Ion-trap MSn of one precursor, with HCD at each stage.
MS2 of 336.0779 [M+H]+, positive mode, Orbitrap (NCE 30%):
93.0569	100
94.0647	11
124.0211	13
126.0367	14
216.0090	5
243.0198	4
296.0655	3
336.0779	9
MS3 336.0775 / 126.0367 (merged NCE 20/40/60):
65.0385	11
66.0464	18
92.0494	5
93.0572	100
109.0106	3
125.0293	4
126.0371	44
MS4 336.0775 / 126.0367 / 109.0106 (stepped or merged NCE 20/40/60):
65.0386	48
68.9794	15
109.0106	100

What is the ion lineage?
C16H13F3N3S+, minus C10H5F3N2 gives C6H8NS+, minus H3N gives C6H5S+
{"formula": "C16H12F3N3S", "name": "Benzeneacetonitrile, .alpha.-[amino[(4-aminophenyl)thio]methylene]-2-(trifluoromethyl)-", "smiles": "NC(Sc1ccc(N)cc1)=C(C#N)c1ccccc1C(F)(F)F"}
